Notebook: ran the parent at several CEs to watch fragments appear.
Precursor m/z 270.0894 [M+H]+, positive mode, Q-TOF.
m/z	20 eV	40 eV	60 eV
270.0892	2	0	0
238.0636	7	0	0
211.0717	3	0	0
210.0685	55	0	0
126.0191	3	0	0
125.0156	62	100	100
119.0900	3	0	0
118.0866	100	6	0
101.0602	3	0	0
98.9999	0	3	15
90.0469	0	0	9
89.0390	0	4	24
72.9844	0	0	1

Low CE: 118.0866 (C5H12NO2+) most intense. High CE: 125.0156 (C7H6Cl+) most intense.
{"fragments": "210.0685 C11H13ClNO+; 125.0156 C7H6Cl+; 118.0866 C5H12NO2+; 89.0390 C7H5+", "formula": "C13H16ClNO3", "smiles": "COC(=O)C(C)(C)NC(=O)Cc1ccc(Cl)cc1"}
